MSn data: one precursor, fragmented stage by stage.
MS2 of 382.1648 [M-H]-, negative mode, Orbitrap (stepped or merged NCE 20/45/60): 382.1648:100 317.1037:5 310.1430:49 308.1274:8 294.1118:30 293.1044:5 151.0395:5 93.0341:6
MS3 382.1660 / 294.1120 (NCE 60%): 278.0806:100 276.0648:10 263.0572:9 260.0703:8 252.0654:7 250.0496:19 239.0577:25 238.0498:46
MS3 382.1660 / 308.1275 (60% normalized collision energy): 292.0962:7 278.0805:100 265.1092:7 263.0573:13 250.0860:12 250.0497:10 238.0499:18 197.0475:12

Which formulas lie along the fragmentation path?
C22H24NO5-, minus C4H8O2 gives C18H16NO3-
C22H24NO5-, minus C3H6O2 gives C19H18NO3-
What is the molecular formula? C22H25NO5. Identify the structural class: Phenylquinolines. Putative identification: peniprequinolone. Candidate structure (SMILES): COc1ccc(C2(O)c3c(ccc(CC=C(C)C)c3O)NC(=O)C2OC)cc1. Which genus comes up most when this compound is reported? Penicillium.
